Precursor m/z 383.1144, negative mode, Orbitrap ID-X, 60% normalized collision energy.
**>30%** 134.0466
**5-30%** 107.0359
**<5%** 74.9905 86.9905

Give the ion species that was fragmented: [M-H]-. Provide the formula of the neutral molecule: C14H20N6O5S. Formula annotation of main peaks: 134.0466 C5H4N5-, 86.9905 C3H3OS-, 74.9905 C2H3OS-. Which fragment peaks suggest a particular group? 134.0466 = deprotonated adenine. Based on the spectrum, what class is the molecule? 5-deoxy-5-thionucleosides. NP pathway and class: Carbohydrates > Nucleosides > Purine nucleos(t)ides. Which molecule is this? S-adenosylhomocysteine. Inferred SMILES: Nc1ncnc2c1ncn2C1OC(CSCCC(N)C(=O)O)C(O)C1O.
